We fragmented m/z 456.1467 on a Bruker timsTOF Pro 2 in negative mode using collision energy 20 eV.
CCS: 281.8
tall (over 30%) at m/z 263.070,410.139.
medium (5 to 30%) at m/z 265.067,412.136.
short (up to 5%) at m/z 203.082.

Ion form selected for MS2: [M+HCOO]-
So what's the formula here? C21H22ClN5O2
Which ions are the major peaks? 410.139 C21H21ClN5O2-; 263.070 C12H12ClN4O-; 203.082 C11H11N2O2-
Tentative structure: Cc1ccc(CNC(=O)NCC(=O)NCc2c(Cl)cccc2-n2ccnc2)cc1
